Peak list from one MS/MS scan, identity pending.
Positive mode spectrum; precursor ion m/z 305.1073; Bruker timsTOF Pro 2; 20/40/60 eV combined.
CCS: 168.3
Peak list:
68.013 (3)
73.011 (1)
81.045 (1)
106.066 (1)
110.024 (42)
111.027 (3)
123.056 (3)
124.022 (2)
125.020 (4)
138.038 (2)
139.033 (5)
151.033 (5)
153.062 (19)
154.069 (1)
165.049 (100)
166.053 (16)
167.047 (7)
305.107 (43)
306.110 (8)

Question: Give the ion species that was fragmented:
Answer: [M+H]+
Question: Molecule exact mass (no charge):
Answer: 304.0994
Question: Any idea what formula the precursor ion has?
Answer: C14H17N4O2S+
Question: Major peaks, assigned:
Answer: 165.049 C8H9N2S+; 151.033 C7H7N2S+; 139.033 C6H7N2S+; 123.056 C6H7N2O+; 110.024 C5H4NO2+; 68.013 C3H2NO+
Question: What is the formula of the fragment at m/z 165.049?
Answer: C8H9N2S+
Question: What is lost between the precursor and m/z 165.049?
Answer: C6H8N2O2
Question: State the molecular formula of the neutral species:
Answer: C14H16N4O2S
Question: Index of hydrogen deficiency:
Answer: 9
Question: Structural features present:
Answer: amide; imidazole; thiazole
Question: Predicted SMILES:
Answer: Cc1cn2c(CN(C)C(=O)c3ncoc3C)c(C)nc2s1
